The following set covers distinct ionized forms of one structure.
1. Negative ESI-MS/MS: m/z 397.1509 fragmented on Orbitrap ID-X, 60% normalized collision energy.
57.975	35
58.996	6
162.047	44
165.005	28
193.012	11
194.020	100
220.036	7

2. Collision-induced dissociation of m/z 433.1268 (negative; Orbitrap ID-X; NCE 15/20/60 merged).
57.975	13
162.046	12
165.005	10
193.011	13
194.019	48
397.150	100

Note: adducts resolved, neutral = 398.1582 from 397.1509 as [M-H]-, 398.1574 from 433.1268 as [M+Cl]-.
{"formula": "C21H23FN4OS", "fragments": "from the [M-H]- precursor, 220.036 C10H7FN3S-; 194.020 C8H5FN3S-; 162.047 C8H5FN3-; 58.996 C2H3S-", "smiles": "CC(CCc1ccccc1)NC(=O)C(C)Sc1n[nH]c(-c2ccccc2F)n1"}
